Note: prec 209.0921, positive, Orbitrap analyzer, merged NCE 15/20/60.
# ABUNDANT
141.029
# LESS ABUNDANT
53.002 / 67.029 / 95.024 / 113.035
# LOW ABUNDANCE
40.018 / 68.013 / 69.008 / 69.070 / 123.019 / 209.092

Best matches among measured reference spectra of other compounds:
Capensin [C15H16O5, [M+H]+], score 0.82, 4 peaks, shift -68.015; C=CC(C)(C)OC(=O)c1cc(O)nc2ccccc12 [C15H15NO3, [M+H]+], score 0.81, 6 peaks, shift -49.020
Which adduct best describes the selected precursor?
[M+H]+
Monoisotopic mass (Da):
208.0848
Which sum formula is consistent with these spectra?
C10H12N2O3
What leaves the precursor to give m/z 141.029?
C5H8
Does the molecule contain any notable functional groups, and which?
carboxylic acid
Which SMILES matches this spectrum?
O=C(O)c1ccc(OC2CCCC2)nn1
Putative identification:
6-(Cyclopentyloxy)pyridazine-3-carboxylic acid
